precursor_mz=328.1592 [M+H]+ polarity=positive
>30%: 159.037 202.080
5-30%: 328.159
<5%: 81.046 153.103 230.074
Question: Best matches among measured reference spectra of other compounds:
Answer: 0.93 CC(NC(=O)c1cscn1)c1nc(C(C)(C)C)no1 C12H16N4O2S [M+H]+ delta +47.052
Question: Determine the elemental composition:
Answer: C14H19F2N5O2
Question: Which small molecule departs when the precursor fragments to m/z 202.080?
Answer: C6H10N2O
Question: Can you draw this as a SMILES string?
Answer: CC(NC(=O)c1cc(C(F)F)n(C)n1)c1nc(C(C)(C)C)no1
Question: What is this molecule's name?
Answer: N-[1-(3-tert-butyl-1,2,4-oxadiazol-5-yl)ethyl]-5-(difluoromethyl)-1-methyl-1H-pyrazole-3-carboxamide
Question: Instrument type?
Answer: Bruker timsTOF Pro 2
Question: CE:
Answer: 20/40/60 eV combined
Question: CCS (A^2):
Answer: 178.1
